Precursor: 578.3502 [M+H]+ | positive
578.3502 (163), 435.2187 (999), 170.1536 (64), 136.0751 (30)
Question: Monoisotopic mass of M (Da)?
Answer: 577.3428
Question: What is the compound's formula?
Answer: C33H44FN5O3
Question: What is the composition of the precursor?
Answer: C33H45FN5O3+
Question: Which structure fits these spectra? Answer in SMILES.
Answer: CC(C)NC(=O)C1CCC(n2c(NC(=O)c3ccc(F)cc3)nc3ccc(CN4CCC(C(C)(C)O)CC4)cc32)CC1
Question: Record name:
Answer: Belizatinib
Question: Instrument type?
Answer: Orbitrap ID-X
Question: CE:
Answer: NCE 20
